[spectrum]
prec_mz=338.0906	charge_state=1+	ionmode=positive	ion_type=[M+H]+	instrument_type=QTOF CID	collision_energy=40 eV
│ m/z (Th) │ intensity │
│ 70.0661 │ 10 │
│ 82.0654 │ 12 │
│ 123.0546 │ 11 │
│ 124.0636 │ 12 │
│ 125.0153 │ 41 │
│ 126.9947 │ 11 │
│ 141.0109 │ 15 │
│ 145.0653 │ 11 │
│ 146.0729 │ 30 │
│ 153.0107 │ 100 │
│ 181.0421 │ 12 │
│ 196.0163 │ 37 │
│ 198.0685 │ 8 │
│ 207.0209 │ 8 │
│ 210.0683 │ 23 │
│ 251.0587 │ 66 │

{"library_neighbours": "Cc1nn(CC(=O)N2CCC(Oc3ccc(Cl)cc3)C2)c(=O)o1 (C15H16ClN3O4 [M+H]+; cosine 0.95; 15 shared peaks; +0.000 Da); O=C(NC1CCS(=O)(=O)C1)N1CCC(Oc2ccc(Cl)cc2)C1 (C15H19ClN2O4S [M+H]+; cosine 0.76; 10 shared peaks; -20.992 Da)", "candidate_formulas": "C14H16FN5S2 (+0.6 ppm), C15H16ClN3O4 (+1.2 ppm), C8H18F2N3O7P (-5.1 ppm), C14H13F2N5OS (+7.2 ppm); 84 CHNOPSFCl formulas within 10 ppm", "formula": "C15H16ClN3O4", "smiles": "Cc1nn(CC(=O)N2CCC(Oc3cccc(Cl)c3)C2)c(=O)o1"}
